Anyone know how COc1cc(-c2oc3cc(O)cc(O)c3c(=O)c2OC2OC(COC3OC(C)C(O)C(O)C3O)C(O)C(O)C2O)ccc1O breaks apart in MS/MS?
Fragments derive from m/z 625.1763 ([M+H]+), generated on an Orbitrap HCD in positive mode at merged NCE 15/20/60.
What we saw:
71.0488:185[C4H7O+] 85.0281:223[C4H5O2+] 129.0543:116[C6H9O3+] 153.0181:86[C7H5O4+] 274.0477:48[C14H10O6+] 285.0400:51[C15H9O6+] 302.0425:168[C15H10O7+] 317.0659:999[C16H13O7+]
